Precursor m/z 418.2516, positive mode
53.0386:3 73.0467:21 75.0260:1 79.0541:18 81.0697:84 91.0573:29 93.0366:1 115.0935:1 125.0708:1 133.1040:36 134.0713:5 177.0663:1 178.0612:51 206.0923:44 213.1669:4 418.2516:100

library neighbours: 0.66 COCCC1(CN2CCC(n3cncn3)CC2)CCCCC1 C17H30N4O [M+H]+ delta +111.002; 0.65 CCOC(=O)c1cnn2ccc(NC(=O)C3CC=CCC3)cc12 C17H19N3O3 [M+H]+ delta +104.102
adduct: [M+H]+
neutral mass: 417.2448
formula: C22H35N3O3Si
fragments: 206.0923 C10H12N3O2+, 178.0612 C8H8N3O2+, 81.0697 C6H9+
groups: ester, benzene ring, imidazole
smiles: c1cc2c(cc1C(=O)OCC)nc(N)n2C1CCC(O[Si](C)(C)C(C)(C)C)CC1
instrument: Orbitrap ID-X
collision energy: NCE 20/30/60 merged
